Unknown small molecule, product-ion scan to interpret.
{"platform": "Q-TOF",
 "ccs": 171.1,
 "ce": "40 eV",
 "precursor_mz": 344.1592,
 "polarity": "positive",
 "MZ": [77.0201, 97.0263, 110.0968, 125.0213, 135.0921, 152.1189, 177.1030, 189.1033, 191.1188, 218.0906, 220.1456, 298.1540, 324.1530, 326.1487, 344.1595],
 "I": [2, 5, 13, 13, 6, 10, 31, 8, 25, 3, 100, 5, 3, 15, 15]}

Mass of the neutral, [M+H]+ basis: 344.1592 - 1.0073 = 343.1519 Da
Mass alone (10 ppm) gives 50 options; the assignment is C16H20F3N3O2, error +3.4 ppm, RDBE 7.
Which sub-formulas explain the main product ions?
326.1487 C16H19F3N3O+, loss of water (H2O)
298.1540 C15H19F3N3+, loss of CH2O2
135.0921 C8H11N2+, loss of C8H10F3NO2
125.0213 C4H4F3O+, loss of C12H17N3O
110.0968 C7H12N+, loss of C9H9F3N2O2
97.0263 C3H4F3+, loss of C13H17N3O2
Candidate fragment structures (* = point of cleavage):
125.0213 *C(=O)CCC(F)(F)F
110.0968 *N1CC2CCCC2(*)C1
97.0263 *CCC(F)(F)F
What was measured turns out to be O=C(CCC(F)(F)F)N1CC2CCCC2(c2nnc(C3CC3)o2)C1, i.e. C16H20F3N3O2.
